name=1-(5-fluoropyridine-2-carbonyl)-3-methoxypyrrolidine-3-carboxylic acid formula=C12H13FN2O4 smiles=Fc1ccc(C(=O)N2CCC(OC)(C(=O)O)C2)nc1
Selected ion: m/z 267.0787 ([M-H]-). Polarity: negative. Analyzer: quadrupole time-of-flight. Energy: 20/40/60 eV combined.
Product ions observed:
76.019:55 <C5H2N->
96.025:230 <C5H3FN->
139.031:258 <C6H4FN2O->
191.064:55 <C10H8FN2O->
223.089:999 <C11H12FN2O2->
267.078:607 <C12H12FN2O4->
